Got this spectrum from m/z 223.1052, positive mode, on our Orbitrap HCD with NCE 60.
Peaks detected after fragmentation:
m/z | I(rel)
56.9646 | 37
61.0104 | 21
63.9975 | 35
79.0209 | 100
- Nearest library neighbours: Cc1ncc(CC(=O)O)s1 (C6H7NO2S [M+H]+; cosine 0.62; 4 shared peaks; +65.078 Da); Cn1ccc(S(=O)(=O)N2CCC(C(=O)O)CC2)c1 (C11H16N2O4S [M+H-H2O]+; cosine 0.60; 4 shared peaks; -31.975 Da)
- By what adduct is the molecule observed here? [M+Na]+
- Possible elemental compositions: C9H16N2O3 (-0.6 ppm)
- What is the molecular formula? C9H16N2O3
- Write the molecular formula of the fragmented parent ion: C9H16N2NaO3+
